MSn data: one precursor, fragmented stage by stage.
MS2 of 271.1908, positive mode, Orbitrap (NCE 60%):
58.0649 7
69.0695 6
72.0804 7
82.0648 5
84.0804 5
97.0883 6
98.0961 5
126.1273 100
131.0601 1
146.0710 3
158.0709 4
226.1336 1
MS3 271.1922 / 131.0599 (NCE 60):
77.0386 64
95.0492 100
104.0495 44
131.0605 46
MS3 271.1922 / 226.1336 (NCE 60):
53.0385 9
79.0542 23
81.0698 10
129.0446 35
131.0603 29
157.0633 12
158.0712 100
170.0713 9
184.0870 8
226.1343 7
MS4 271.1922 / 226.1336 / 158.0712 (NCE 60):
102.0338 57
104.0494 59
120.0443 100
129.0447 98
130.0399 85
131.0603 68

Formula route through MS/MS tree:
C16H23N4+, minus C8H16N2 gives C8H7N2+
C16H23N4+, minus C2H7N gives C14H16N3+, minus C5H8 gives C9H8N3+
{"adduct": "[M+H]+", "formula": "C16H22N4", "smiles": "CCN1CCC(CNc2ncnc3ccccc23)CC1"}
